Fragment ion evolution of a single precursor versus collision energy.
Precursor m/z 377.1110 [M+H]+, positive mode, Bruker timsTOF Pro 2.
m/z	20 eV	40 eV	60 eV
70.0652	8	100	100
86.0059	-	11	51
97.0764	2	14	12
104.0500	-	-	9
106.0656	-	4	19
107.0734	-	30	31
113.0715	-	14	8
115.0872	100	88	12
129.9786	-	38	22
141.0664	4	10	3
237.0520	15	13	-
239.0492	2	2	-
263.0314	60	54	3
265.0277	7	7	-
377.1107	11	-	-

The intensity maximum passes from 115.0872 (C5H11N2O+) at low energy to 70.0652 (C4H8N+) at high energy.
FRAGMENTS	263.0314 C12H11N2OS2+; 237.0520 C11H13N2S2+; 129.9786 C4H4NS2+; 115.0872 C5H11N2O+; 113.0715 C5H9N2O+; 107.0734 C7H9N+; 106.0656 C7H8N+; 97.0764 C5H9N2+
FORMULA	C17H20N4O2S2
NAME	3-{2-methyl-4-[(4-methyl-1,3-thiazol-2-yl)sulfanyl]phenyl}-1-(2-oxopiperidin-3-yl)urea
SMILES	Cc1csc(Sc2ccc(NC(=O)NC3CCCNC3=O)c(C)c2)n1
